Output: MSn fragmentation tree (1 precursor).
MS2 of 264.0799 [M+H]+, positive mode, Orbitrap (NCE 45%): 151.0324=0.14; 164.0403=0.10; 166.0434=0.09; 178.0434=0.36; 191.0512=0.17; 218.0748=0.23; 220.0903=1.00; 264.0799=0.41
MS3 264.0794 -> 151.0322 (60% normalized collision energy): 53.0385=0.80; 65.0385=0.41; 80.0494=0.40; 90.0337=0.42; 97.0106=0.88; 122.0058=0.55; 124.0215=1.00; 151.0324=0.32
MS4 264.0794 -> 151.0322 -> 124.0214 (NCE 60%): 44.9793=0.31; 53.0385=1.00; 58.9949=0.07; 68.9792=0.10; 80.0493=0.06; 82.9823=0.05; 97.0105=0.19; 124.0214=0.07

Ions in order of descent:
C12H14N3O2S+ -(C5H7NO2)-> C7H7N2S+ -(CHN)-> C6H6NS+
Assigned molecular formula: C12H13N3O2S. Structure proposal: Cc1cc2c(N3CCCC3C(=O)O)ncnc2s1.
